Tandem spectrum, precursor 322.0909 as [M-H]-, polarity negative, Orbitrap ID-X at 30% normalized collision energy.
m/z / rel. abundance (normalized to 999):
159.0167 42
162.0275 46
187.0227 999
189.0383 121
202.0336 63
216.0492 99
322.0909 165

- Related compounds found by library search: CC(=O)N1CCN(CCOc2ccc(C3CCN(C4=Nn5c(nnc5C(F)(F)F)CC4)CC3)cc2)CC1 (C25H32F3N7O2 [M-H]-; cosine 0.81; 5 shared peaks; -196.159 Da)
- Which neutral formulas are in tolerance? C17H11F2N5 (-0.2 ppm), C11H21N3O4S2 (+2.6 ppm), C8H17ClF3N5O3 (+3.0 ppm), C14H12F3N5O (-3.8 ppm); 28 CHNOPSFCl formulas within 5 ppm
- Formula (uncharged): C14H12F3N5O
- Which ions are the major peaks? 216.0492 C7H5F3N5-
- Structural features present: alcohol; benzene ring; trifluoromethyl
- Annotation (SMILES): OC(CNc1ccc2nnc(C(F)(F)F)n2n1)c1ccccc1
- Name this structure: 1-phenyl-2-{[3-(trifluoromethyl)-[1,2,4]triazolo[4,3-b]pyridazin-6-yl]amino}ethan-1-ol
